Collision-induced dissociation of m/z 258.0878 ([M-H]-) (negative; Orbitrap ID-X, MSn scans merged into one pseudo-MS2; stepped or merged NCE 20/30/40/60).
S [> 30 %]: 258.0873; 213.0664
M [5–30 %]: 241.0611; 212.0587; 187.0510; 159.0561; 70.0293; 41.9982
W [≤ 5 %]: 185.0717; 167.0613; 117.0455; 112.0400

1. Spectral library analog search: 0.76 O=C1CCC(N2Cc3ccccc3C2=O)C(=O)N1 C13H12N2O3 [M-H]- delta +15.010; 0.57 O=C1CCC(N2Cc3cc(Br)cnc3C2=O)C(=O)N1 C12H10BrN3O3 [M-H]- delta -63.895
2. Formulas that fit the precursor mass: C10H17ClF3NO (0.0 ppm), C9H17F3NO2P (+0.7 ppm), C8H14ClN7O (+0.9 ppm), C7H14N7O2P (+1.6 ppm), C13H13N3O3 (-2.4 ppm); 8 CHNOPSFCl formulas within 5 ppm
3. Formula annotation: C13H13N3O3
4. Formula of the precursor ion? C13H12N3O3-
5. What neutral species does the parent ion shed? H3N (ammonia) to 241.0611, CH3NO (formamide (or NH3 + CO)) to 213.0664
6. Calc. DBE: 9
7. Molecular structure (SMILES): C1c2c(N)cccc2C(=O)N1C1CCC(=O)NC1=O
8. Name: Lenalidomide
